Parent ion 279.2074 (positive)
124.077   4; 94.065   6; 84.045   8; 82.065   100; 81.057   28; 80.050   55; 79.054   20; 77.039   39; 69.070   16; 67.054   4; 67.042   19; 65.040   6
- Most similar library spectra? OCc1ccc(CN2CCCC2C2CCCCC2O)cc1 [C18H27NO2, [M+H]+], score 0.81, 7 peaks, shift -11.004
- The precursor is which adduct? [M+H]+
- Formulas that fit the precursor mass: C13H27FN2O3 (-1.6 ppm), C16H26N2O2 (+2.5 ppm), C14H31O3P (-3.4 ppm), C15H31ClO2 (-4.1 ppm), C11H27ClN6 (+5.6 ppm); 8 CHNOPSFCl formulas within 10 ppm
- Formula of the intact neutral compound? C16H26N2O2
- Elemental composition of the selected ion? C16H27N2O2+
- What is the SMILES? CCC1CCC(C(=O)NC(C)c2c(C)noc2C)CC1
- Name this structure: (1s,4r)-N-[1-(3,5-dimethyl-1,2-oxazol-4-yl)ethyl]-4-ethylcyclohexane-1-carboxamide
- Instrument: Bruker timsTOF Pro 2
- Collision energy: 60 eV
- Collision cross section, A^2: 174.6
